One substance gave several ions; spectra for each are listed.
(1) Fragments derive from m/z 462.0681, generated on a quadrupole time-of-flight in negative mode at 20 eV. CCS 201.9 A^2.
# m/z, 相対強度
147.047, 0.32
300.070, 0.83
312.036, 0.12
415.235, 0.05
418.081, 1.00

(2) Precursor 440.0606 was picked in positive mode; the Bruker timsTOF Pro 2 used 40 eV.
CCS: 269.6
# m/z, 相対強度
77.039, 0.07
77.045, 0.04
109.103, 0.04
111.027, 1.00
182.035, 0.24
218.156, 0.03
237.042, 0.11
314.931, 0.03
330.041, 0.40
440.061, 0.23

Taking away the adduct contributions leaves 417.0699 from 462.0681 as [M+HCOO]-, 417.0714 from 440.0606 as [M+Na]+.
formula: C20H19NO5S2
fragments: from the [M+HCOO]- precursor, 418.081 C20H20NO5S2-; 300.070 C16H14NO3S-
smiles: Cc1ccsc1CN(C(=O)c1cc2ccccc2oc1=O)C1CCS(=O)(=O)C1
